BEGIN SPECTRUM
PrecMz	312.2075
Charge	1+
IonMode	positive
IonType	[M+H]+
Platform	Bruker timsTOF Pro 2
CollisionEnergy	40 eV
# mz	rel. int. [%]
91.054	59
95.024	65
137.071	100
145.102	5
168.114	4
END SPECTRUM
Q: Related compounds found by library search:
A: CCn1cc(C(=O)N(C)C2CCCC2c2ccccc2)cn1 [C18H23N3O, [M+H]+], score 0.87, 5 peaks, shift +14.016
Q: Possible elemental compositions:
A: C19H25N3O (+1.5 ppm), C11H29N5O3S (+3.6 ppm), C9H26FN9S (-4.4 ppm), C13H27F2N3O3 (-5.9 ppm), C14H31FNO3P (-7.5 ppm); 16 CHNOPSFCl formulas within 10 ppm
Q: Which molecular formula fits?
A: C19H25N3O
Q: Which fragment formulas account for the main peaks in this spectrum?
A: 168.114 C8H14N3O+; 145.102 C11H13+; 137.071 C7H9N2O+; 95.024 C4H3N2O+; 91.054 C7H7+
Q: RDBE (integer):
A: 9
Q: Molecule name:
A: N-methyl-N-(2-phenylcyclopentyl)-1-(propan-2-yl)-1H-pyrazole-3-carboxamide
Q: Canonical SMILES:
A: CC(C)n1ccc(C(=O)N(C)C2CCCC2c2ccccc2)n1
